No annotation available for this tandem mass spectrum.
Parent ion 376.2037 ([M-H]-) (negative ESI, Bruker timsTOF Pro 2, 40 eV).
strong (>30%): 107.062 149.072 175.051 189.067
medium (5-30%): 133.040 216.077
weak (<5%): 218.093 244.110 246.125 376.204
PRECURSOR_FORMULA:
C23H26N3O2-
Which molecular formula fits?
C23H27N3O2
Notes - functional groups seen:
amide, tertiary amine, benzene ring
What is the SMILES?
CC(=O)Nc1cccc(NC(=O)CN(C2CC2)C2CCCc3ccccc32)c1
Library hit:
2-[cyclopropyl(1,2,3,4-tetrahydronaphthalen-1-yl)amino]-N-(3-acetamidophenyl)acetamide
